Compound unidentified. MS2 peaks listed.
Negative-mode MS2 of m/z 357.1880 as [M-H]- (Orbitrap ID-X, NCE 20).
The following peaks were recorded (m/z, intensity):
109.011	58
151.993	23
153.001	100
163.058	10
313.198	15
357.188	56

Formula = C22H30O2S
Name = Salirasib
Smiles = S(CC=C(C)CCC=C(C)CCC=C(C)C)c1ccccc1C(=O)O
